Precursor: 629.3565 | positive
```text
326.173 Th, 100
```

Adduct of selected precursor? [2M+Na]+. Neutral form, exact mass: 303.1834. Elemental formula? C18H25NO3. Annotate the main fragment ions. 326.173 C18H25NNaO3+. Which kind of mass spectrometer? Bruker timsTOF Pro 2. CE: 40 eV. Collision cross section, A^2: 255.2.
